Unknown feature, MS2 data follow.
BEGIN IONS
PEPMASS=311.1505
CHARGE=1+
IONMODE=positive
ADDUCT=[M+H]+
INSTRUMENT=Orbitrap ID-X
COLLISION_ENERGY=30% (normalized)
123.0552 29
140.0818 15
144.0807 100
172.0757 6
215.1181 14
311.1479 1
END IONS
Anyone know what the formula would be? C17H18N4O2
Give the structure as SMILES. Cn1cc(CC(=O)NCCn2ncccc2=O)c2ccccc21
